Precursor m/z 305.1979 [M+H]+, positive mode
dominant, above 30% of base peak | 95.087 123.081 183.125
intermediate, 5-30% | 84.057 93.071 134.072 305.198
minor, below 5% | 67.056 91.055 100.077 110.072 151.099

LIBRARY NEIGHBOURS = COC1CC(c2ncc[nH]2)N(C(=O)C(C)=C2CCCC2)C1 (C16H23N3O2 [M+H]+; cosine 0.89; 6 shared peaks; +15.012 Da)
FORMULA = C16H24N4O2
GROUPS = amide; methoxy; pyrrolidine
SMILES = COC1CC(c2nc(C)n[nH]2)N(C(=O)C(C)=C2CCCC2)C1
INSTRUMENT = Bruker timsTOF Pro 2
COLLISION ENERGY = stepped 20/40/60 eV
CCS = 172.3
